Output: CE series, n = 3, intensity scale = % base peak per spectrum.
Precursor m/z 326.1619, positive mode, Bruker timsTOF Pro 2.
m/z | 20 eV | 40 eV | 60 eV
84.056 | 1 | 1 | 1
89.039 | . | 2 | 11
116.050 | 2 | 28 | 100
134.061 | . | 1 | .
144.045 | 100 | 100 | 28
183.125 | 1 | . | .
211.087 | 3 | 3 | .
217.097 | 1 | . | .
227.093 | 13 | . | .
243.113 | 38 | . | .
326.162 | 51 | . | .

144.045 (C9H6NO+) rules the low-energy spectrum, and 116.050 (C8H6N+) rules the high-energy one.
1. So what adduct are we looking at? [M+H]+
2. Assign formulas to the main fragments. 243.113 C14H15N2O2+; 144.045 C9H6NO+; 116.050 C8H6N+
3. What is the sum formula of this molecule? C17H19N5O2
4. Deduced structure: [nH]1ccc2cccc(C(=O)N3CC(OC)CC3c3nncn3C)c12
5. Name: 7-[(2S,4R)-4-methoxy-2-(4-methyl-4H-1,2,4-triazol-3-yl)pyrrolidine-1-carbonyl]-1H-indole
